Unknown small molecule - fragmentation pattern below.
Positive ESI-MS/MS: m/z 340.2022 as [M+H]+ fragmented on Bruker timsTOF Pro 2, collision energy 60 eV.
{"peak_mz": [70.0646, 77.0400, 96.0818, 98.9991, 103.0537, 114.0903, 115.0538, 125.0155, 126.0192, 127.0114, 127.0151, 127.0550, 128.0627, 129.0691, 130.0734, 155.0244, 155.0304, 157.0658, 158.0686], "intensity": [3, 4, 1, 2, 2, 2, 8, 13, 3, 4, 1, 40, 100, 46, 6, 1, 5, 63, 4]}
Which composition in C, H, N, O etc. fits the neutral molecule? C20H25N3O2. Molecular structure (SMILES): CN1C2CCC1CN(C(=O)NC(c1ccccc1)c1ccco1)CC2.
